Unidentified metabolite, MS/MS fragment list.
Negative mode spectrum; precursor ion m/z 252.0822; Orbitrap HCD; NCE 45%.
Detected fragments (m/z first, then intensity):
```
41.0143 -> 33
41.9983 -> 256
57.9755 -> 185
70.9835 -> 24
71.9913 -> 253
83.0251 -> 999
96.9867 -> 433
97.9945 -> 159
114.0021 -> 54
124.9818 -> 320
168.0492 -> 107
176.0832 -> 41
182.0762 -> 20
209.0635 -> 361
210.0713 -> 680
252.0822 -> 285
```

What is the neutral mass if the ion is [M-H]-? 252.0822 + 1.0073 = 253.0895 Da.
10 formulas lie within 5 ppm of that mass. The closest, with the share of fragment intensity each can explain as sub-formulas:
C8H16FN3O3S -0.6 ppm, 64%
C6H10F3N7O -1.6 ppm, 34%
C11H15N3O2S +3.9 ppm, 100%
Result: C11H15N3O2S explains the most MS/MS signal at +3.9 ppm, RDBE 6.
Reading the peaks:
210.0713 C9H12N3OS-, loss of ketene (C2H2O)
124.9818 C4HN2OS-, loss of C7H13NO
114.0021 C4H4NOS-, loss of C7H10N2O
97.9945 C3H2N2S-, loss of C8H12NO2
96.9867 C3HN2S-, loss of C8H13NO2
41.9983 CNO-, loss of C10H14N2OS; cyanate
Give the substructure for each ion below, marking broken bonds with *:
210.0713 *Nc1nc(C(=O)N2CCCCC2)cs1
114.0021 *C(=O)c1csc(*)n1
97.9945 *Nc1nc(*)cs1
96.9867 *Nc1nc(*)cs1
Match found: C11H15N3O2S / CC(=O)Nc1nc(C(=O)N2CCCCC2)cs1
